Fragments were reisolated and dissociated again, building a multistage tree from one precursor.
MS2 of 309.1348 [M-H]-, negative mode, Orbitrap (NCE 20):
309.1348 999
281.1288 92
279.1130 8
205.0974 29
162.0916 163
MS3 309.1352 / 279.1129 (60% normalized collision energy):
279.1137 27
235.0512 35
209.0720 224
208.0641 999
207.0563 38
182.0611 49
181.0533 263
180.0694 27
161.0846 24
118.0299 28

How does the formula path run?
C17H17N4O2-, minus H2N2 gives C17H15N2O2-
Question: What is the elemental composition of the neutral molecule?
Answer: C17H18N4O2
Question: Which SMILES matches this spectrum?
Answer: CCCC(=O)Nc1ccc(C(=O)NN=Cc2cccnc2)cc1
